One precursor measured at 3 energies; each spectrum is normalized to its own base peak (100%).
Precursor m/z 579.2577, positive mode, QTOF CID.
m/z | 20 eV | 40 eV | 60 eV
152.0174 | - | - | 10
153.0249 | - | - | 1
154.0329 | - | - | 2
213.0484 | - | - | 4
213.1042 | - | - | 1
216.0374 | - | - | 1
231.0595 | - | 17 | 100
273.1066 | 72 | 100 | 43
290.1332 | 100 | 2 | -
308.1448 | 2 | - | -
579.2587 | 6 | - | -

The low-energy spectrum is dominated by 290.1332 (C15H20N3OS+), the high-energy spectrum by 231.0595 (C12H11N2OS+).
Adduct: [2M+H]+
Formula: C15H19N3OS
Name: N-[3-(aminomethyl)-5-methylphenyl]-5-(propan-2-yl)-1,3-thiazole-4-carboxamide
Smiles: Cc1cc(CN)cc(NC(=O)c2ncsc2C(C)C)c1
